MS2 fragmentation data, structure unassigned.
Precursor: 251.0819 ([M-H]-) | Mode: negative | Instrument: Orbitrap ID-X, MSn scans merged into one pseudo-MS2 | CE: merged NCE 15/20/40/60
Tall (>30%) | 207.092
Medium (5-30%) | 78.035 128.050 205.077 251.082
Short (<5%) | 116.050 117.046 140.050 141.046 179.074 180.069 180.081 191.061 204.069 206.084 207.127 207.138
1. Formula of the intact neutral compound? C15H12N2O2
2. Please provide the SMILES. O=C(O)c1cc2ccccc2n1Cc1ccncc1
